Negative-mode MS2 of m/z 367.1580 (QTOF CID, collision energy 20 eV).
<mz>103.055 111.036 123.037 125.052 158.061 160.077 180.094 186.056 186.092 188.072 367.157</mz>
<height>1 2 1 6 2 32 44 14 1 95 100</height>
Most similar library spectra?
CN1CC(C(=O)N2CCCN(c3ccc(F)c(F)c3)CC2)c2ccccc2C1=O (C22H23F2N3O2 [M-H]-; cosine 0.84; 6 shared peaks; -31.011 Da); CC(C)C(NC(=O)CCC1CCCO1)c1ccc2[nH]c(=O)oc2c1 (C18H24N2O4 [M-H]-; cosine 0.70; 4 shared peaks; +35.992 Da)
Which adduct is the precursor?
[M-H]-
Q: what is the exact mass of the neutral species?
368.1649
Which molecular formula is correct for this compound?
C20H21FN4O2
Write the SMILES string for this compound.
CN1CC(C(=O)N2CCN(c3cncc(F)c3)CC2)c2ccccc2C1=O
Putative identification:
4-[4-(5-fluoropyridin-3-yl)piperazine-1-carbonyl]-2-methyl-1,2,3,4-tetrahydroisoquinolin-1-one
